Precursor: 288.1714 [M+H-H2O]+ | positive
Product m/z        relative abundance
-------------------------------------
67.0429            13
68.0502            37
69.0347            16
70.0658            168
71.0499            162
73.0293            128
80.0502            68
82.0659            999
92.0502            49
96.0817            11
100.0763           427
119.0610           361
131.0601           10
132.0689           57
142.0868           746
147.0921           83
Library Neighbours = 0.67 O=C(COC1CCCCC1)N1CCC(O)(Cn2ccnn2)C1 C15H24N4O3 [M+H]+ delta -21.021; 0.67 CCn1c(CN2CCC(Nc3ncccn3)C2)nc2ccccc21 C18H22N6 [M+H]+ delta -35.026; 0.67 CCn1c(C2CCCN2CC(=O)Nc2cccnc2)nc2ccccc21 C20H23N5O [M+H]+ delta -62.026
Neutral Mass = 305.1739
Formula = C16H23N3O3
Fragments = 142.0868 C7H12NO2+; 100.0763 C5H10NO+; 82.0659 C5H8N+
Smiles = COCC(=O)N1CCN(C(=O)C(C)(C)c2ccccn2)CC1
Name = 1-[4-(2-methoxyacetyl)piperazin-1-yl]-2-methyl-2-(pyridin-2-yl)propan-1-one
Instrument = Bruker timsTOF Pro 2
Collision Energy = 60 eV
Ccs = 165.3
